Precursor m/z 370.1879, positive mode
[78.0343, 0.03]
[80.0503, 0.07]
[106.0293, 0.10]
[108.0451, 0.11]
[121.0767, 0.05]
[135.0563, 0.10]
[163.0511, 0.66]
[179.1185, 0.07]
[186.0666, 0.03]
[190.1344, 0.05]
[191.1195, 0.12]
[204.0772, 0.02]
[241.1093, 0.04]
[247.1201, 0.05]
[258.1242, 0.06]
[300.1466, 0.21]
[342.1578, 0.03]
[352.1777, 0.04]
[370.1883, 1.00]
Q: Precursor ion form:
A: [M+H]+
Q: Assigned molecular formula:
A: C19H23N5O3
Q: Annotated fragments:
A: 300.1466 C15H18N5O2+; 191.1195 C11H15N2O+; 179.1185 C10H15N2O+; 163.0511 C8H7N2O2+; 135.0563 C7H7N2O+; 108.0451 C6H6NO+; 106.0293 C6H4NO+; 80.0503 C5H6N+
Q: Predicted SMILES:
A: CNC(=O)c1ccc(C(=O)N2CCC3CCC32c2nnc(C(C)C)o2)cn1
Q: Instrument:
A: Bruker timsTOF Pro 2
Q: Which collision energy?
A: 20/40/60 eV combined
Q: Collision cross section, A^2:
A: 187.1
